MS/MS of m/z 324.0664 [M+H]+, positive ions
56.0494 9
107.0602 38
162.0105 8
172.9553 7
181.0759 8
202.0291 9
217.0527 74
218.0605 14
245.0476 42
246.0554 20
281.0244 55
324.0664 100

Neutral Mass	323.0592
Formula	C15H15Cl2N3O
Fragments	281.0244 C13H11Cl2N2O+; 245.0476 C13H10ClN2O+; 217.0527 C12H10ClN2+
Groups	ketone; benzene ring; imidazole; aryl chloride
Smiles	Clc1cc(Cl)ccc1C(=O)C(=CN(C)C)c1ncc(C)[nH]1
Instrument	Orbitrap ID-X, MSn scans merged into one pseudo-MS2
Collision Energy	NCE 20/40/45/60 merged
